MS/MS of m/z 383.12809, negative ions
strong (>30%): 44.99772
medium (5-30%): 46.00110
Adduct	[M+Cl]-
Formula	C20H20N4O2
Groups	amide, benzene ring, pyridine, pyrazole
Smiles	O=C(NC1CC(Cn2cccn2)C1)c1ccc(Oc2cccnc2)cc1
Instrument	Orbitrap ID-X
Collision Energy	NCE 60%
